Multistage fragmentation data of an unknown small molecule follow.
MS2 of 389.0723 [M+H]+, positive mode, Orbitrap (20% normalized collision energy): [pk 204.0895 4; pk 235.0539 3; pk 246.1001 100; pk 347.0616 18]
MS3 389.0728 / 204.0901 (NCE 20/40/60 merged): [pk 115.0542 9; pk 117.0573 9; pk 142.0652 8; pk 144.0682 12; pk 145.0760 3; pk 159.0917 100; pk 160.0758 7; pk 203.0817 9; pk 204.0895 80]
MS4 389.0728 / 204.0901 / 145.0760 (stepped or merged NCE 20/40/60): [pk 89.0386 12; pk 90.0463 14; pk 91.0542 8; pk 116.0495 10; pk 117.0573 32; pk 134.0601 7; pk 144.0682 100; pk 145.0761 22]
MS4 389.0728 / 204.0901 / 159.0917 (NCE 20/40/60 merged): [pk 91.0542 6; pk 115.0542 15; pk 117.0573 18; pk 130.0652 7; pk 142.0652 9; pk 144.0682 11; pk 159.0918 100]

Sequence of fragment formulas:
C19H18ClN2O3S+, minus C8H6ClOS gives C11H12N2O2+, minus CHO2 gives C10H11N2+
Write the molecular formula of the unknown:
C19H17ClN2O3S
What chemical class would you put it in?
Indoles and derivatives / Indolyl carboxylic acids and derivatives
Enter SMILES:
CC(=O)Nc1cccc2c1c(Sc1ccc(Cl)cc1)c(C)n2CC(=O)O
